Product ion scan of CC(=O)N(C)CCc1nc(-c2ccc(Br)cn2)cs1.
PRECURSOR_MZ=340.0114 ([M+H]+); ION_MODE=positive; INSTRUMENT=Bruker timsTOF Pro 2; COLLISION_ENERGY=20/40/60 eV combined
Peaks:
strong (>30%): 266.9592 [C10H8BrN2S+]
medium (5-30%): 134.0064 135.0142 213.9325 340.0121 [C13H15BrN3OS+]
weak (<5%): 169.9603 254.9593 [C9H8BrN2S+]
